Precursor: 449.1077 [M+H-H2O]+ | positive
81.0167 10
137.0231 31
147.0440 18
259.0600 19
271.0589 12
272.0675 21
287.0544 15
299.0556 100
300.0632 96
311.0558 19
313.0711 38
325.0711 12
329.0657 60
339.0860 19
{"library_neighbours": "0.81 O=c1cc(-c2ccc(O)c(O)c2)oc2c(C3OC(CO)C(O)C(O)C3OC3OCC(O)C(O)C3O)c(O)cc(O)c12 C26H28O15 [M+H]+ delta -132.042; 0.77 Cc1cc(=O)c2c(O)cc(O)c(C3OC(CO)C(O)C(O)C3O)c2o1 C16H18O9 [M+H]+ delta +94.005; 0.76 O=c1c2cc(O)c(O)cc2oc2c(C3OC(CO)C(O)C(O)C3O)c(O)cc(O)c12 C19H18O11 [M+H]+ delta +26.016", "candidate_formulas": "C20H24Cl2N6OS (+0.1 ppm), C21H22O12 (-0.3 ppm), C17H25Cl2FN6O2S (-2.3 ppm), C19H28Cl2F4O2S (-2.9 ppm), C10H23F5N6O5S2 (+3.9 ppm); 197 CHNOPSFCl formulas within 5 ppm", "formula": "C21H22O12", "fragments": "329.0657 C17H13O7+, 313.0711 C17H13O6+, 300.0632 C16H12O6+, 299.0556 C16H11O6+, 137.0231 C7H5O3+", "rdbe": "11", "class": "Phenylpropanoids and polyketides > Tannins > Hydrolyzable tannins", "smiles": "COc1cc(C(=O)O)ccc1OC1OC(COC(=O)c2ccc(O)c(O)c2)C(O)C(O)C1O", "instrument": "Orbitrap ID-X", "collision_energy": "NCE 60%"}
